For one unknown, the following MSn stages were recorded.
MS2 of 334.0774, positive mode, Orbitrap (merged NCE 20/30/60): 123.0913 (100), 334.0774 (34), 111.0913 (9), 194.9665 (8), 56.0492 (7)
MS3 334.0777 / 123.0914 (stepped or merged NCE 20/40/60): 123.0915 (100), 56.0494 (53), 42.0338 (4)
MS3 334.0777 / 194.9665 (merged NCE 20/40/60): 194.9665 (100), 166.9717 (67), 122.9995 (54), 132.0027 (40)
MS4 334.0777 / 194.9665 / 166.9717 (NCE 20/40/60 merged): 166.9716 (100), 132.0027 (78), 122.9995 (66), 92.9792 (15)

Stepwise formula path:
C16H17ClN3OS+, minus C9H6ClNOS gives C7H11N2+
C16H17ClN3OS+, minus C7H13N3 gives C9H4ClOS+, minus CO gives C8H4ClS+
1. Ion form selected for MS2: [M+H]+
2. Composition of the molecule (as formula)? C16H16ClN3OS
3. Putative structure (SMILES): n1c(C)c(CNC(=O)c2sc3ccccc3c2Cl)c(C)n1C
